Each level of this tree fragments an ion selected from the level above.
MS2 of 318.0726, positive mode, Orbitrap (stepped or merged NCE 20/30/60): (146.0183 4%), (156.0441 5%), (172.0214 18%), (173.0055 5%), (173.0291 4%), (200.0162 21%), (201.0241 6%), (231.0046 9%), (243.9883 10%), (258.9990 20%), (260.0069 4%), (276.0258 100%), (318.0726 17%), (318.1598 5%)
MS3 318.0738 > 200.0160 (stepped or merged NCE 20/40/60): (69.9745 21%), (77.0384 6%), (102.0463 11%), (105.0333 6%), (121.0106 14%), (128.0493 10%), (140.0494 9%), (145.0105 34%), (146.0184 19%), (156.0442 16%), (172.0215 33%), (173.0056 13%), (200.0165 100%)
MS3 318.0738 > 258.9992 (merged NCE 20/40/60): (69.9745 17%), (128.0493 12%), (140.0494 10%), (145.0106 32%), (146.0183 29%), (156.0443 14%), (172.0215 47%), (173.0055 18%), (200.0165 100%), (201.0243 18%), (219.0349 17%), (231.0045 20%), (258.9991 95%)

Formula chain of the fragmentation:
C15H16N3OS2+ -(C3H9N)-> C12H7N2OS2+
Which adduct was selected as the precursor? [M+H]+. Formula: C15H15N3OS2. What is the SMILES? CC(C)Sc1nc2sc(-c3ccccc3)cc2c(=O)n1N. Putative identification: 3-amino-2-(isopropylsulfanyl)-6-phenylthieno[2,3-d]pyrimidin-4(3H)-one.
